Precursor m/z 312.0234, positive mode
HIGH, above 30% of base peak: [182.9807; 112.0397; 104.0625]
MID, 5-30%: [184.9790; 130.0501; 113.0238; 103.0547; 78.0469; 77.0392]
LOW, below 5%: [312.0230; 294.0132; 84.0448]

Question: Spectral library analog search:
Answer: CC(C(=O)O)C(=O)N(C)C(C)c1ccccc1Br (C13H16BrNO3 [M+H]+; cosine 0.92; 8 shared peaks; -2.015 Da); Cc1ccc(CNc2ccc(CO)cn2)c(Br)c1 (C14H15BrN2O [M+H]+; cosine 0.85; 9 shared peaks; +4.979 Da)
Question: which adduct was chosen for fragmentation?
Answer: [M+H]+
Question: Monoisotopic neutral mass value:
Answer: 311.0157
Question: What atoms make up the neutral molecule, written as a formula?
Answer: C13H14BrNO3
Question: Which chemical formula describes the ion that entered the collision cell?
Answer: C13H15BrNO3+
Question: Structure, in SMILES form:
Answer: C(=O)(NC(C)c1cccc(Br)c1)C1CC1C(=O)O
Question: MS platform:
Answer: Bruker timsTOF Pro 2
Question: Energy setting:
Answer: 20/40/60 eV combined
